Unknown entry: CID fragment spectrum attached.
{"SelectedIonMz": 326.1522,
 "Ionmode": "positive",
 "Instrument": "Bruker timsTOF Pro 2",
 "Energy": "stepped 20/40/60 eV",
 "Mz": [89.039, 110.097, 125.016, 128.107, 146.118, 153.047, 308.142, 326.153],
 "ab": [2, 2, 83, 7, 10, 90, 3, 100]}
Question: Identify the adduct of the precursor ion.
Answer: [M+H]+
Question: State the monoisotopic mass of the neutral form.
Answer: 325.1445
Question: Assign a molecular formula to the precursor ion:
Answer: C17H25ClNO3+
Question: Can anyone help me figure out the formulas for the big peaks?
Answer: 153.047 C9H10Cl+, 146.118 C7H16NO2+, 128.107 C7H14NO+, 125.016 C7H6Cl+
Question: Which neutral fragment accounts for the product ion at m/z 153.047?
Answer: C8H15NO3
Question: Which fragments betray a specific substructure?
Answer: 125.016 = chlorobenzyl
Question: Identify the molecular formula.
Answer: C17H24ClNO3
Question: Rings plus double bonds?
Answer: 6
Question: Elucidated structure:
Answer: CC(C)(C(=O)N1CC(CO)C(CCO)C1)c1cccc(Cl)c1
